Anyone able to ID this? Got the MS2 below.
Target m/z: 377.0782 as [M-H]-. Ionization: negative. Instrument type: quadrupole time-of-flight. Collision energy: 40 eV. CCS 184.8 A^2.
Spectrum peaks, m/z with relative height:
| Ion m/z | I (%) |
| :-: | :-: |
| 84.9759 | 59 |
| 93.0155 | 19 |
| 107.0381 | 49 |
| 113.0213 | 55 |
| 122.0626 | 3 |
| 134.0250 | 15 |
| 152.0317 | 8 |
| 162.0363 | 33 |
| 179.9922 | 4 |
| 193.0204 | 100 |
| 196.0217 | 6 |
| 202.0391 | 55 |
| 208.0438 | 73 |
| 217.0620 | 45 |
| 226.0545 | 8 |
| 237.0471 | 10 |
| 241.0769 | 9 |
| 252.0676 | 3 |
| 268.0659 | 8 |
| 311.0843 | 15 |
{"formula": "C18H16F2N2O3S", "smiles": "COc1ccc(NC(=O)C2CSCN2C(=O)c2cc(F)ccc2F)cc1"}
